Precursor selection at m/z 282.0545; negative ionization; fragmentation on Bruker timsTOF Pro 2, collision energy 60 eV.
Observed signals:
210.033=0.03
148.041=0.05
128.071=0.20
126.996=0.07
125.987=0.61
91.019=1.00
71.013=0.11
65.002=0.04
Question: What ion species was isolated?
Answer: [M-H]-
Question: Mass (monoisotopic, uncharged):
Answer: 283.0611
Question: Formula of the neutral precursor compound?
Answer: C13H14ClNO4
Question: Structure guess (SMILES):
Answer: CN(C(=O)c1ccc(O)c(Cl)c1)C1CC(C(=O)O)C1
Question: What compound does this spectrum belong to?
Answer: (1s,3s)-3-(N-methyl-3-chloro-4-hydroxybenzamido)cyclobutane-1-carboxylic acid
